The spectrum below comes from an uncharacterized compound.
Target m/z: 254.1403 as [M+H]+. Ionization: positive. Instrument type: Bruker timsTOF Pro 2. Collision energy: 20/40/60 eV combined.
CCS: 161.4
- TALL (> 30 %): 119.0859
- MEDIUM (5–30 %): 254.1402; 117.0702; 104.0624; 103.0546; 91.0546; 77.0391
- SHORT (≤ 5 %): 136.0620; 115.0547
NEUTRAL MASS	253.1327
FRAGMENTS	119.0859 C9H11+; 91.0546 C7H7+; 77.0391 C6H5+
FORMULA	C14H15N5
RDBE	10
GROUPS	aniline nitrogen, benzene ring, imidazole, pyrimidine
SMILES	Cc1ccc(C)c(Cn2cnc3c(N)ncnc32)c1
